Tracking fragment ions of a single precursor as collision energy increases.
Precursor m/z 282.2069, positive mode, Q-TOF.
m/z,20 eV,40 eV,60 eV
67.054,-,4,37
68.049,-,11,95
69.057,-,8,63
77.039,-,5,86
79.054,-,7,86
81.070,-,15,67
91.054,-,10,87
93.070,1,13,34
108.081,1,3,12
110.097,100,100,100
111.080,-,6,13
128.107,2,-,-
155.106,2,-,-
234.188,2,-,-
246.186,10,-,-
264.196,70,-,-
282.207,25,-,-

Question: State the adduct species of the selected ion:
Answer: [M+H]+
Question: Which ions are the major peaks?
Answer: 264.196 C16H26NO2+; 246.186 C16H24NO+; 111.080 C7H11O+; 110.097 C7H12N+; 108.081 C7H10N+; 93.070 C7H9+; 91.054 C7H7+; 81.070 C6H9+
Question: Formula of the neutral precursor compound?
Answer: C16H27NO3
Question: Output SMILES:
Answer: O=C(CCCC1CCOCC1)N1CCC(O)(C2CC2)C1
